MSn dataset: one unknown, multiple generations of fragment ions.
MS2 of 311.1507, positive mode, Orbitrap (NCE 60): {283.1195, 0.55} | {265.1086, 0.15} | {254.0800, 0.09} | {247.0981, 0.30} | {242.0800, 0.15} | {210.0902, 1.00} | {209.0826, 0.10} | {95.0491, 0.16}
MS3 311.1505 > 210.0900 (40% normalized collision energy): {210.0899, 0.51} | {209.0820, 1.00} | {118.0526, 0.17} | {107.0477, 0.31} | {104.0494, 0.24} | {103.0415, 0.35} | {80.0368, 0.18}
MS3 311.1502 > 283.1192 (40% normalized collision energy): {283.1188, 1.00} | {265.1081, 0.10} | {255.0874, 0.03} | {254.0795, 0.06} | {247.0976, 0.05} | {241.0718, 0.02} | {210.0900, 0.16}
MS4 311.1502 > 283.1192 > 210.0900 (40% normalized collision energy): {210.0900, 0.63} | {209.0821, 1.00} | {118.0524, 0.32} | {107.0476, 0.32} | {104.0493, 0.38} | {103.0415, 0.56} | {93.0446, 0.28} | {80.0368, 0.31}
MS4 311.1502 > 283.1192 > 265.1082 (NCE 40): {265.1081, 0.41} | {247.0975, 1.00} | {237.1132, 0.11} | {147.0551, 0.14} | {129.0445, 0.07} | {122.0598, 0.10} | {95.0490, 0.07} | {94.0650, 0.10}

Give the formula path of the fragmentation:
C17H19N4O2+ -(C5H9O2)-> C12H10N4+
C17H19N4O2+ -(C2H4)-> C15H15N4O2+ -(C3H5O2)-> C12H10N4+
C17H19N4O2+ -(C2H4)-> C15H15N4O2+ -(H2O)-> C15H13N4O+
Determine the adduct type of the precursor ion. [M+H]+. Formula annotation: C17H18N4O2. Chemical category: Azoles / Triazoles. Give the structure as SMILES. CCCc1c(C(=O)OCC)cnc2nc(-c3ccccc3)nn12. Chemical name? ethyl 2-phenyl-7-propyl[1,2,4]triazolo[1,5-a]pyrimidine-6-carboxylate.
